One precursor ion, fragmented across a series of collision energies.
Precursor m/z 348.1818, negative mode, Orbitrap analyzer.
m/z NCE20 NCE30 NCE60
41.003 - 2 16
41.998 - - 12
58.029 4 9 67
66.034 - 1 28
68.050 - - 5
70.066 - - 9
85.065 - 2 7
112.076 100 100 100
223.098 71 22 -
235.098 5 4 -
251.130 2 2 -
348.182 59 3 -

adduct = [M-H]-
formula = C20H23N5O
smiles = C1CC1CNC(=O)CCNc1c(-c2ccc(C)cc2)nc2cnccn12
name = N-(CYCLOPROPYLMETHYL)-3-{[2-(4-METHYLPHENYL)IMIDAZO[1,2-A]PYRAZIN-3-YL]AMINO}PROPANAMIDE
